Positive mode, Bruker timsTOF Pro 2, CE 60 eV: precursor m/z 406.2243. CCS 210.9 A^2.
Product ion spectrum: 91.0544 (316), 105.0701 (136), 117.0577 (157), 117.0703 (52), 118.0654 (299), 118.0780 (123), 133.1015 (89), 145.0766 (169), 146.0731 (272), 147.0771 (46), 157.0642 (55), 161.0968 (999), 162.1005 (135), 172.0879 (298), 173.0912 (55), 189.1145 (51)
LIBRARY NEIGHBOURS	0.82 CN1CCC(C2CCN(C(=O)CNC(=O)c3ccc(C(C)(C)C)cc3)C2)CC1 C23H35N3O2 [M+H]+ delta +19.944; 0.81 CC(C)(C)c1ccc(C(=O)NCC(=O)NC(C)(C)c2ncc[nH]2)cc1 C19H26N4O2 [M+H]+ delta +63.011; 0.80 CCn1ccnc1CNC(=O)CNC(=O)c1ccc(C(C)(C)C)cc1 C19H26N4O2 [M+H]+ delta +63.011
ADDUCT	[M+H]+
FORMULA	C23H27N5O2
FRAGMENTS	172.0879 C10H10N3+, 161.0968 C11H13O+, 146.0731 C8H8N3+, 118.0654 C8H8N+, 91.0544 C7H7+
SMILES	c1cc(C(=O)NCC(=O)NC(C)c2ccc(-n3cncn3)cc2)ccc1C(C)(C)C
